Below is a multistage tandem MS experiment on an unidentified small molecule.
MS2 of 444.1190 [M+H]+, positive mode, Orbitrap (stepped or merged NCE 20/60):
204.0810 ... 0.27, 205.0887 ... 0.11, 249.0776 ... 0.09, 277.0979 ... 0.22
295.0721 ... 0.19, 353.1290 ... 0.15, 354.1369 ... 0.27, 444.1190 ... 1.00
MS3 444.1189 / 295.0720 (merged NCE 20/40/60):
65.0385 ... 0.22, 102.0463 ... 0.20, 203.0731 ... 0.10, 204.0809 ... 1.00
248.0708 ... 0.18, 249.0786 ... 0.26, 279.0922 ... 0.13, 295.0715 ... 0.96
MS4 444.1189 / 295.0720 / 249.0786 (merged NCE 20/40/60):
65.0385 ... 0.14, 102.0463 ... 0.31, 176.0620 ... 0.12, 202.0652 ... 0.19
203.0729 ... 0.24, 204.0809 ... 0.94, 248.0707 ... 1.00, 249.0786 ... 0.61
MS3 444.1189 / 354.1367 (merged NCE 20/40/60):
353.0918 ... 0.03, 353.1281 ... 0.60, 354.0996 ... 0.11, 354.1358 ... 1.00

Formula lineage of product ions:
C24H18N3O6+, minus C8H7NO2 gives C16H11N2O4+, minus NO2 gives C16H11NO2+
C24H18N3O6+, minus CNO4 gives C23H18N2O2+
1. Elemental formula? C24H17N3O6
2. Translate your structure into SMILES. COc1ccc2nc(C=Cc3cccc([N+](=O)[O-])c3)n(-c3ccc(C(=O)O)cc3)c(=O)c2c1
3. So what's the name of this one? QNZ46
